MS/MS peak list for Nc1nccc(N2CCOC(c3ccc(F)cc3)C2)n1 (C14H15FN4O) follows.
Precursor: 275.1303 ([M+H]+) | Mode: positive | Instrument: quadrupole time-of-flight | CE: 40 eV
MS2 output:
m=94.0404 i=35, m=110.0689 i=54, m=135.0669 i=42, m=137.0831 i=76, m=204.0938 i=100, m=229.0892 i=37, m=231.1048 i=48, m=275.1310 i=64
